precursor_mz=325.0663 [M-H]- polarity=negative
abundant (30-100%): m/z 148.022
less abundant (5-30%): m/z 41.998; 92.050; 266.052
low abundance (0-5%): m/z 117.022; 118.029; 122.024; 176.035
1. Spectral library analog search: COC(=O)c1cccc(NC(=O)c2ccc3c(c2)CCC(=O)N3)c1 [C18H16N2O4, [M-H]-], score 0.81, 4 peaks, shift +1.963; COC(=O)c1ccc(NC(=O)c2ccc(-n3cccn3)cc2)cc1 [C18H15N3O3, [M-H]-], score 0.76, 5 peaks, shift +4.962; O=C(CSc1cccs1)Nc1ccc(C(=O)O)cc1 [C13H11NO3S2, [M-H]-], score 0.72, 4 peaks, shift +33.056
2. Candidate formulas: C10H14N8OS2 (+1.2 ppm), C17H14N2O3S (+3.3 ppm), C9H15F5N2O3S (+3.7 ppm), C15H11FN6S (-4.3 ppm), C9H10F4N6O3 (-4.5 ppm); 41 CHNOPSFCl formulas within 5 ppm
3. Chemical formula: C17H14N2O3S
4. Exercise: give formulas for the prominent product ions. 266.052 C15H10N2OS-; 148.022 C8H6NS-; 41.998 CNO-
5. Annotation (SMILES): COC(=O)c1ccc(NC(=O)c2ccc3nc(C)sc3c2)cc1
6. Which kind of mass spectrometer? Orbitrap ID-X
7. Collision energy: NCE 60%
